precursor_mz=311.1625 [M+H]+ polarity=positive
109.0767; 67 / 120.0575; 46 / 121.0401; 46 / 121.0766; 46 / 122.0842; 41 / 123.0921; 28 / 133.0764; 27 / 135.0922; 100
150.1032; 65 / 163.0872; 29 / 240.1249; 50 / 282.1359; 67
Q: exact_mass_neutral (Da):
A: 310.1542
Q: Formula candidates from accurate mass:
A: C16H18N6O (+3.3 ppm), C12H26N2O5S (-3.3 ppm), C12H23FN2O6 (+3.9 ppm), C18H24F2S (-4.7 ppm), C15H25F3OS (-8.4 ppm); 32 CHNOPSFCl formulas within 10 ppm
Q: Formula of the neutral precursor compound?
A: C16H18N6O
Q: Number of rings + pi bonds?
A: 11
Q: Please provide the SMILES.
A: c1cc(-c2noc(C3CNCC3c3cnn(C)c3C)n2)ccn1
Q: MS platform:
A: Bruker timsTOF Pro 2
Q: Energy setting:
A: 40 eV
Q: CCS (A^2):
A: 183.1
